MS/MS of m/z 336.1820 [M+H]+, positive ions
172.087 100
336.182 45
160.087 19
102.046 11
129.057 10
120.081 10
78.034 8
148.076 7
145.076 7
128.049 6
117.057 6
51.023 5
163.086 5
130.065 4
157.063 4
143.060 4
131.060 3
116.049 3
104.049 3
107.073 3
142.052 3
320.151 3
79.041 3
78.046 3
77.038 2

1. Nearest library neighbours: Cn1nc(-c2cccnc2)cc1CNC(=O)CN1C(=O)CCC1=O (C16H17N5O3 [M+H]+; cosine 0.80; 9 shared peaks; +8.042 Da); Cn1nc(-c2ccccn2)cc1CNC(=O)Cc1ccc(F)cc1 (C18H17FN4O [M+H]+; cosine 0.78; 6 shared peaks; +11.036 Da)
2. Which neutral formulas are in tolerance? C19H21N5O (+0.3 ppm), C19H29NS2 (+1.7 ppm), C11H25N7O3S (+2.3 ppm), C18H25NO5 (+4.3 ppm); 14 CHNOPSFCl formulas within 5 ppm
3. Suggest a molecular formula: C19H21N5O
4. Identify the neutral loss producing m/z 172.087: C9H12N2O
5. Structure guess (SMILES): C(NC(=O)c1cccc(N(C)C)c1)c1cc(-c2cccnc2)nn1C
6. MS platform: Orbitrap ID-X, MSn scans merged into one pseudo-MS2
7. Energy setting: stepped or merged NCE 20/40/45/60
